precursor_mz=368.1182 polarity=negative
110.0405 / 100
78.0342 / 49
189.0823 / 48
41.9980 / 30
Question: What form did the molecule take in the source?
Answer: [M+Cl]-
Question: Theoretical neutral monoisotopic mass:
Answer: 333.1489
Question: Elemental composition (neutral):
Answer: C17H20FN3O3
Question: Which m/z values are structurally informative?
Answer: 41.9980 = cyanate
Question: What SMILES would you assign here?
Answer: CCc1c(C(=O)NCC(C)CC(=O)O)cnn1-c1ccc(F)cc1
Question: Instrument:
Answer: Orbitrap ID-X
Question: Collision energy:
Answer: NCE 60%
